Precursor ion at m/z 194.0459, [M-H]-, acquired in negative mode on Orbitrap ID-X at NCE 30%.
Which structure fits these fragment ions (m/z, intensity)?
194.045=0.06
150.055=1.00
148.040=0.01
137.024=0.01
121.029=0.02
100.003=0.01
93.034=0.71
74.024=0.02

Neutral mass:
195.0532
Which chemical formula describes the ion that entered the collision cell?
C9H8NO4-
MS2 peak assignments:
93.034 C6H5O-
Calculated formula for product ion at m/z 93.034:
C6H5O-
Proposed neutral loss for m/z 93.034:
C3H3NO3
Which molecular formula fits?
C9H9NO4
Number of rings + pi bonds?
6
So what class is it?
Organic acids and derivatives > Carboxylic acids and derivatives
Which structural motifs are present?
carboxylic acid; amide; phenol; benzene ring
So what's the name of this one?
Salicyluric acid
Top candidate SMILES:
O=C(O)CNC(=O)c1ccccc1O
